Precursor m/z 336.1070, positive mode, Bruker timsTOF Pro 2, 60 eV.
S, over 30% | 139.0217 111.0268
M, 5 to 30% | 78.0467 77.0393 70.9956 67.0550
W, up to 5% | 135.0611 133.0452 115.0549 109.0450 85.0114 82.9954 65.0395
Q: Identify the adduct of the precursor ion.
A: [M+H]+
Q: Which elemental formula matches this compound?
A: C17H18FNO3S
Q: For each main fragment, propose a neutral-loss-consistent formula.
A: 139.0217 C7H7OS+, 111.0268 C6H7S+, 109.0450 C7H6F+, 78.0467 C6H6+
Q: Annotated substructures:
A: carboxylic acid, amide, benzene ring, thiophene, aryl fluoride
Q: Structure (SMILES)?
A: Cc1cc(C(=O)NCC(Cc2cccc(F)c2)C(=O)O)c(C)s1
